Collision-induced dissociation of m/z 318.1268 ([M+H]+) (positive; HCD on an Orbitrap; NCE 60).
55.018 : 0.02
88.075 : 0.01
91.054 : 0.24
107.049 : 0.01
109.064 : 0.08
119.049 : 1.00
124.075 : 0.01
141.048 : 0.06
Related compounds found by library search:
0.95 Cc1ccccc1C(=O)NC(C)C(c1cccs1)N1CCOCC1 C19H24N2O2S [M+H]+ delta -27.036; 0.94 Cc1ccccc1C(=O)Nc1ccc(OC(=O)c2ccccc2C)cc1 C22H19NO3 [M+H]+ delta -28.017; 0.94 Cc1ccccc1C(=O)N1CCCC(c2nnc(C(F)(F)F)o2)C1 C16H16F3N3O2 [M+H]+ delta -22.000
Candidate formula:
C16H19N3O2S
Substructure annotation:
amide, tertiary amine, benzene ring, morpholine, thiazole
Translate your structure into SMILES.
Cc1cccc(C(=O)Nc2ncc(CN3CCOCC3)s2)c1
Name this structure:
3-methyl-N-[5-(4-morpholinylmethyl)-1,3-thiazol-2-yl]benzamide
